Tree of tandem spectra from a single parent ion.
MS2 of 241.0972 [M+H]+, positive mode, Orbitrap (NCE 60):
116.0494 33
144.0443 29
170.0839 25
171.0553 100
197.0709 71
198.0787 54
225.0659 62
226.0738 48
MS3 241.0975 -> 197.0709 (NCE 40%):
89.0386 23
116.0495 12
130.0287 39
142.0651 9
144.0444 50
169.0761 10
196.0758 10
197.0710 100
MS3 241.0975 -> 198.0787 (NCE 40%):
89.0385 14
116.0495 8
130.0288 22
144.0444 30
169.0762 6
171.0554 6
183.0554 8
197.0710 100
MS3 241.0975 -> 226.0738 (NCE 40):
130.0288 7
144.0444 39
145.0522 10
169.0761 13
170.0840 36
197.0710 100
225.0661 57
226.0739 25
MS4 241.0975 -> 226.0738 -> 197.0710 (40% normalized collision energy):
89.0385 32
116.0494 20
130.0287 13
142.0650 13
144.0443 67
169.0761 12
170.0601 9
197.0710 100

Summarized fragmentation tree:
C14H13N2O2+ -(C2H4O)-> C12H9N2O+
C14H13N2O2+ -(C2H3O)-> C12H10N2O+
C14H13N2O2+ -(CH3)-> C13H10N2O2+ -(CHO)-> C12H9N2O+
{"formula": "C14H12N2O2", "smiles": "CC(C)c1nc2c([nH]1)C(=O)C(=O)c1ccccc1-2"}
